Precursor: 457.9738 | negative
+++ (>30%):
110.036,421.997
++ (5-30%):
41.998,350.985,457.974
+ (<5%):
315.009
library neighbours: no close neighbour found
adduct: [M+Cl]-
formula: C17H12Cl3N5O2
diagnostic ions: 41.998 = cyanate
rdbe: 13
groups: amide; ketone; benzene ring; aryl chloride
smiles: NC(=O)c1nnn(Cc2cc(Cl)c(C(=O)c3ccc(Cl)cc3)c(Cl)c2)c1N
name: Carboxyamidotriazole
instrument: Orbitrap ID-X, MSn scans merged into one pseudo-MS2
collision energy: NCE 15/20/40/60 merged
